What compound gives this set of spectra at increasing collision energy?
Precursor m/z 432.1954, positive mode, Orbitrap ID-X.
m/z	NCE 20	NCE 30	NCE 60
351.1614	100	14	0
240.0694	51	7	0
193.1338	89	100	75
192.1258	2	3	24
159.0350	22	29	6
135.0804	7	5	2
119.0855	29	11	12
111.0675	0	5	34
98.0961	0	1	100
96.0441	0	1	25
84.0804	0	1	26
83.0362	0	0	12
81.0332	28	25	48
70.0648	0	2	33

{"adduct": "[M+H]+", "fragments": "240.0694 C11H14NO3S+; 193.1338 C11H17N2O+; 192.1258 C11H16N2O+; 159.0350 C6H9NO2S+; 111.0675 C6H9NO+; 98.0961 C6H12N+; 96.0441 C5H6NO+; 84.0804 C5H10N+", "formula": "C22H29N3O4S", "smiles": "N1(Cc2ccnc(OCC=CCNC(=O)C[S+]([O-])Cc3ccco3)c2)CCCCC1", "name": "lafutidine"}
